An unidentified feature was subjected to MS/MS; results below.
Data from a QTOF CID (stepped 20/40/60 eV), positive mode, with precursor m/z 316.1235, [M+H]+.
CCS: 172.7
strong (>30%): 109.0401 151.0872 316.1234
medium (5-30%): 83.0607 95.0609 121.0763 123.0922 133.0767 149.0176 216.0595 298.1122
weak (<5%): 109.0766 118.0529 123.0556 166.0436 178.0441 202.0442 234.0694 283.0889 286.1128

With [M+H]+ as the ion type, we get M = 316.1235 - 1.0073 = 315.1162.
Searched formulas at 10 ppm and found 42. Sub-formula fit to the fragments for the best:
C15H17N5OS +2.7 ppm, 100%
C14H19ClFN3O2 +3.9 ppm, 100%
C13H19FN3O3P +4.5 ppm, 97%
C12H15F2N5O3 +6.1 ppm, 97%
Tied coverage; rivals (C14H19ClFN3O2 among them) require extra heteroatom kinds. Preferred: C15H17N5OS, +2.7 ppm, RDBE 10.
Observed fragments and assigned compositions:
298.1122 C15H16N5S+, loss of water (H2O)
151.0872 C8H11N2O+, loss of C7H7N3S
133.0767 C8H9N2+, loss of C7H9N3OS
109.0401 C5H5N2O+, loss of C10H13N3S
83.0607 C4H7N2+, loss of C11H11N3OS
Each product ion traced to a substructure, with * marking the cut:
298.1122 *CCC(Nc1ncnc2sc(C)cc12)C(*)c1nccn1C
151.0872 *C1CCOC1c1nccn1C
109.0401 *OC(*)c1nccn1C
83.0607 *c1nccn1C
Identified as 6-methyl-N-[(2S,3S)-2-(1-methyl-1H-imidazol-2-yl)oxolan-3-yl]thieno[2,3-d]pyrimidin-4-amine (C15H17N5OS); SMILES: Cc1cc2c(NC3CCOC3c3nccn3C)ncnc2s1
